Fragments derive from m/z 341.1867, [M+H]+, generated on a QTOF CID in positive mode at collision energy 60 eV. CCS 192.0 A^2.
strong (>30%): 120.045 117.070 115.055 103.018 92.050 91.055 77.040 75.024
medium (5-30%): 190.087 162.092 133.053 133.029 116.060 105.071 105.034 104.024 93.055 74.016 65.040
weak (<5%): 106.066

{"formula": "C20H24N2O3", "name": "N1-(2-hydroxy-3-phenylpropyl)-N3-propylbenzene-1,3-dicarboxamide", "smiles": "CCCNC(=O)c1cccc(C(=O)NCC(O)Cc2ccccc2)c1"}
